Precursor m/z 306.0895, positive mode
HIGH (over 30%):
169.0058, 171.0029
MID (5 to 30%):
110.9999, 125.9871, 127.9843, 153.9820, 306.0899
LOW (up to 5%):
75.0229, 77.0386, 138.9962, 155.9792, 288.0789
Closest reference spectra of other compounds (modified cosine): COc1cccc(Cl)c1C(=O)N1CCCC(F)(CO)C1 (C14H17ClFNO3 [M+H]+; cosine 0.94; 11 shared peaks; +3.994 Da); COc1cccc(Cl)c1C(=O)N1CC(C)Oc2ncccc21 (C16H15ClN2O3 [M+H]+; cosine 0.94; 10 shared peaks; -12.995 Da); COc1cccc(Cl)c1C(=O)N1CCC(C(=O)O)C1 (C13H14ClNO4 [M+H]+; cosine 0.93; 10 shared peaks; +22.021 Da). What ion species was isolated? [M+H]+. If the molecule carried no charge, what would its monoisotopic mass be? 305.0819. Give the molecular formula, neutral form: C16H16ClNO3. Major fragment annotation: 169.0058 C8H6ClO2+; 153.9820 C7H3ClO2+; 125.9871 C6H3ClO+. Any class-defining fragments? 77.0386 = phenyl. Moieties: amide, alcohol, methoxy, benzene ring, aryl chloride. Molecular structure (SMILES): COc1cccc(Cl)c1C(=O)Nc1ccc(CCO)cc1. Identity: 2-chloro-N-[4-(2-hydroxyethyl)phenyl]-6-methoxybenzamide. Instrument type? Bruker timsTOF Pro 2. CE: 20/40/60 eV combined. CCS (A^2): 170.4.
